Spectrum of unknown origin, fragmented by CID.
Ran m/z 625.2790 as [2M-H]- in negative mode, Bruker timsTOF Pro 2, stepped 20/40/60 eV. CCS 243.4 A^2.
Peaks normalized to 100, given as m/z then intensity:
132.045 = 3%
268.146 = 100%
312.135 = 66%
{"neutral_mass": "313.1426", "precursor_ion": "C34H37N6O6-", "fragments": "312.135 C17H18N3O3-; 268.146 C16H18N3O-", "formula": "C17H19N3O3", "rdbe": "10", "groups": "carboxylic acid; amide; benzene ring; pyrazole", "smiles": "O=C(O)Cc1cccc(NC(=O)c2ccnn2CC2CCC2)c1"}
